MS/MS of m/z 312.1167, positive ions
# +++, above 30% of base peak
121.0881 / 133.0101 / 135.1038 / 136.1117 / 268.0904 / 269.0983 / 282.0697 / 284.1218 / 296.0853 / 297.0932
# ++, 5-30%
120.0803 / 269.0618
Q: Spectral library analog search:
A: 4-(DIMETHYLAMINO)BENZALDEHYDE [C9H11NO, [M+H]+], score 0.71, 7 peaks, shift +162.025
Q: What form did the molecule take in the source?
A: [M+H]+
Q: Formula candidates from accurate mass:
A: C17H17N3OS (+0.6 ppm), C12H20F2NO4P (-1.2 ppm), C13H20ClF2NO3 (-1.8 ppm), C14H18FN3O2S (-3.1 ppm), C8H17F4N3O5 (-3.2 ppm); 19 CHNOPSFCl formulas within 5 ppm
Q: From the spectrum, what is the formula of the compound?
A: C17H17N3OS
Q: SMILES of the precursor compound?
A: CC(C)(C)c1cc(C(=O)Nc2nc3ccccc3s2)ccn1
Q: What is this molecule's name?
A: N-(1,3-benzothiazol-2-yl)-2-tert-butylpyridine-4-carboxamide
Q: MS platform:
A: Orbitrap ID-X
Q: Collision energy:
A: NCE 60%
